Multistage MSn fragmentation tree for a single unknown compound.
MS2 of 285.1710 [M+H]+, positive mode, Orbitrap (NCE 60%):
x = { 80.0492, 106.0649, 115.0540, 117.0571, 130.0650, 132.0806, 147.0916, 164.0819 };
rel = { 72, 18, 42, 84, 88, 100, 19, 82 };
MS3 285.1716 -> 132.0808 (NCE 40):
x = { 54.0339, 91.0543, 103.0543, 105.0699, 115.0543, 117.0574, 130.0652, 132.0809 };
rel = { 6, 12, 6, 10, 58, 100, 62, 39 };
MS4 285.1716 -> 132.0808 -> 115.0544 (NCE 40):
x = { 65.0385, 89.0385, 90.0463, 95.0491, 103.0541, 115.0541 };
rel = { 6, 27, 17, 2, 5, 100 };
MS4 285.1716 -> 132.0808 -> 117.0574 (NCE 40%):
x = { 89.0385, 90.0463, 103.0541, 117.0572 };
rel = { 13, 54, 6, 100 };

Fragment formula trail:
C16H21N4O+ -(C7H11N3O)-> C9H10N+ -(H3N)-> C9H7+
C16H21N4O+ -(C7H11N3O)-> C9H10N+ -(CH3)-> C8H7N+
{"formula": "C16H20N4O", "smiles": "CC(C)Oc1nccnc1N1CCCC1c1cccnc1"}
